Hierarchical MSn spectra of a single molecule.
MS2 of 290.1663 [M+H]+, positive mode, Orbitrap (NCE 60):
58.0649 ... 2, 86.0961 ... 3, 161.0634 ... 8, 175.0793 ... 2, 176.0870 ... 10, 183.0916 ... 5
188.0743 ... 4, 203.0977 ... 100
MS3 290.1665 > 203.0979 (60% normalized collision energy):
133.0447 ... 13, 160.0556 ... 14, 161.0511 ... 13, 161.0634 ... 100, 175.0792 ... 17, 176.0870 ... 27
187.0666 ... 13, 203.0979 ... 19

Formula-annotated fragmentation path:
C16H21FN3O+ -(C4H9NO)-> C12H12FN2+
Give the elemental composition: C16H20FN3O. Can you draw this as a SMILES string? CCN(C)C(=O)C(C)Nc1cc(C)nc2ccc(F)cc12.
